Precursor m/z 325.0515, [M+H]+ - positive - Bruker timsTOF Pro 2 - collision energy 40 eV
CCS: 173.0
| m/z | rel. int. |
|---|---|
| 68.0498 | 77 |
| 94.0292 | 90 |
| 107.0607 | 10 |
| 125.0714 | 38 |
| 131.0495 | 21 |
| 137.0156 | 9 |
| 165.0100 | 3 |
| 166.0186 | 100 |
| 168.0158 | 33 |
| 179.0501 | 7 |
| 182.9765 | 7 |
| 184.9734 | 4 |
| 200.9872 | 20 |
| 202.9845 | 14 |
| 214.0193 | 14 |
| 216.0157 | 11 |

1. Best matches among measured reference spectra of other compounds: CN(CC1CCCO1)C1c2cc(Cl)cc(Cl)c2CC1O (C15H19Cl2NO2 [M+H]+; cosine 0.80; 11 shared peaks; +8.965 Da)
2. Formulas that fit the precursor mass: C11H15ClFN2O4P (+0.1 ppm), C9H18ClFO7S (-1.1 ppm), C15H14Cl2N2O2 (+3.1 ppm), C15H13FO5S (-7.9 ppm), C11H14F2N2O3S2 (+8.7 ppm); 106 CHNOPSFCl formulas within 10 ppm
3. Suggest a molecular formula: C15H14Cl2N2O2
4. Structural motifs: amide, alcohol, benzene ring, aryl chloride
5. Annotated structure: c1(Cl)cc(Cl)c2c(c1)C(N(C)C(=O)c1cc[nH]c1)C(O)C2
6. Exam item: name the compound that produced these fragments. N-(4,6-dichloro-2-hydroxy-2,3-dihydro-1H-inden-1-yl)-N-methyl-1H-pyrrole-3-carboxamide
